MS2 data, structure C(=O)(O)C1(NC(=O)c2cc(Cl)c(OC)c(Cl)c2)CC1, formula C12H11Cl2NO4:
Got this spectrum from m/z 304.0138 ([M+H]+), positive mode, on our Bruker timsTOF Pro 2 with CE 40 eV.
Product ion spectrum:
111.000, 23 (C6H4Cl+)
112.008, 8 (C6H5Cl+)
144.961, 14 (C6H3Cl2+)
159.948, 10 (C6H2Cl2O+)
172.967, 5
174.972, 6 (C7H5Cl2O+)
187.943, 7 (C7H2Cl2O2+)
202.967, 100 (C8H5Cl2O2+)
CCS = 166.4
